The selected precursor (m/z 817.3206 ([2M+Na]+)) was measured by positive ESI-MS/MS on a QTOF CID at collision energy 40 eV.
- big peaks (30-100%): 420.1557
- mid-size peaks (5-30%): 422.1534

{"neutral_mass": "397.1656", "formula": "C20H28ClNO5", "precursor_ion": "C40H56Cl2N2NaO10+"}
